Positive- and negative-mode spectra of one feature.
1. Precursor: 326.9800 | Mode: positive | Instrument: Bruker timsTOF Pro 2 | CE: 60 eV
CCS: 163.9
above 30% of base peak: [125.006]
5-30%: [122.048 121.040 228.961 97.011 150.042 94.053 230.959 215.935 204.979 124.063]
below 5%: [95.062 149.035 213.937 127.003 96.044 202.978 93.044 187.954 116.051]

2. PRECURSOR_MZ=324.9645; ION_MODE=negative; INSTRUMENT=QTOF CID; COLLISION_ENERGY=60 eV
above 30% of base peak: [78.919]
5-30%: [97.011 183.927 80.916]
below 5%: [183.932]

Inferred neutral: 325.9727 from 326.9800 as [M+H]+, 325.9718 from 324.9645 as [M-H]-
1. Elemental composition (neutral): C12H11BrN2O2S
2. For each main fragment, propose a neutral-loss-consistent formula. from the [M+H]+ precursor, 228.961 C7H6BrN2O2+; 125.006 C6H5OS+; 122.048 C6H6N2O+; 121.040 C6H5N2O+; 97.011 C5H5S+
3. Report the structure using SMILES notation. Cc1ccc(C(=O)Nc2cc(Br)c(=O)n(C)c2)s1
4. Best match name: N-(5-bromo-1-methyl-6-oxo-1,6-dihydropyridin-3-yl)-5-methylthiophene-2-carboxamide
